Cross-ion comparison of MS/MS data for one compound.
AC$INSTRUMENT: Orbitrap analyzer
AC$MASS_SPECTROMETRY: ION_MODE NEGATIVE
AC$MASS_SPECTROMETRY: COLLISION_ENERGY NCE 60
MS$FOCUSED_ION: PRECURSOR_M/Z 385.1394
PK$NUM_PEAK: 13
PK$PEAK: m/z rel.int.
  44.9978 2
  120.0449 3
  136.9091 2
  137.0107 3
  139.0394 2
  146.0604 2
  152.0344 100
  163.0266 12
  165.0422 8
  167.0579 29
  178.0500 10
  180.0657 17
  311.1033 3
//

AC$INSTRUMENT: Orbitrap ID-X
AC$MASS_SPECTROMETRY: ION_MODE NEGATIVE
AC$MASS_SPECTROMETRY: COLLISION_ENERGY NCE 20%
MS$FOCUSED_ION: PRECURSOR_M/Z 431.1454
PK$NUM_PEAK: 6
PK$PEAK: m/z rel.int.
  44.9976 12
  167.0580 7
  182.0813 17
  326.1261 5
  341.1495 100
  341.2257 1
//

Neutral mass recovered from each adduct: 386.1467 from 385.1394 as [M-H]-; 386.1472 from 431.1454 as [M+HCOO]-.
1. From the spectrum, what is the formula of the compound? C20H22N2O6
2. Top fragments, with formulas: from the [M-H]- precursor, 180.0657 C9H10NO3-, 178.0500 C9H8NO3-, 167.0579 C8H9NO3-, 165.0422 C8H7NO3-, 163.0266 C8H5NO3-
3. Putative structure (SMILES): O(C)c1c(OC)cc(N2CC(CNC(=O)c3ccccc3)OC2=O)cc1OC
